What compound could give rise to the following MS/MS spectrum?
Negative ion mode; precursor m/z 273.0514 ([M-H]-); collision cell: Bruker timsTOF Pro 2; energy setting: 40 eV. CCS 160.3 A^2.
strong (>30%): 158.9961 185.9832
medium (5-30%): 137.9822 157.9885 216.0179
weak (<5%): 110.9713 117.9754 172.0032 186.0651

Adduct [M-H]- -> M = 273.0514 + 1.0073 = 274.0587 Da
Formula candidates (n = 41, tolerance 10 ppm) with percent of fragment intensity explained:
C11H12F2N2O2S -0.3 ppm, 100%
C8H11ClN6O3 +2.0 ppm, 99%
C6H13ClF2N6S +2.8 ppm, 89%
C7H16Cl2N4O3 -4.6 ppm, 58%
Fragment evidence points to C11H12F2N2O2S; deviation -0.3 ppm, 6 rings plus double bonds.
What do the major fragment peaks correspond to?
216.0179 C8H6F2N2OS-, loss of C3H5O
185.9832 C7H2F2NOS-, loss of C4H9NO
158.9961 C6H3F2NS-, loss of C5H8NO2
157.9885 C6H2F2NS-, loss of C5H9NO2
137.9822 C6HFNS-, loss of C5H10FNO2
Pieces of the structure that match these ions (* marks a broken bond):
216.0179 *NCC(=O)Nc1cc(F)c(S*)c(F)c1
185.9832 *Sc1c(F)cc(NC(*)=O)cc1F
158.9961 *Nc1cc(F)c(S*)c(F)c1
157.9885 *Nc1cc(F)c(S*)c(F)c1
Correct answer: CSc1c(F)cc(NC(=O)CNC(C)=O)cc1F with formula C11H12F2N2O2S
